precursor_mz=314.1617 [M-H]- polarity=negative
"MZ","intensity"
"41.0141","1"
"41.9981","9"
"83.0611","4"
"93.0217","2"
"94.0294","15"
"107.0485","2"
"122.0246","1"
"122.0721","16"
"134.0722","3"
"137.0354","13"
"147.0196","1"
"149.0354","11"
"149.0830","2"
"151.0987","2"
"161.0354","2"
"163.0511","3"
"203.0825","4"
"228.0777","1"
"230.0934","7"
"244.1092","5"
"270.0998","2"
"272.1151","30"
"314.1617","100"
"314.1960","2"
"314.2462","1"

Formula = C16H21N5O2
Fragments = 272.1151 C13H14N5O2-; 122.0721 C6H8N3-; 94.0294 C5H4NO-
Diagnostic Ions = 41.9981 = cyanate
Groups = amide, pyridine, piperidine
Smiles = CC(C)n1cnnc1C1CCN(C(=O)c2cncc(O)c2)CC1
Instrument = Orbitrap ID-X
Collision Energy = merged NCE 20/45/60
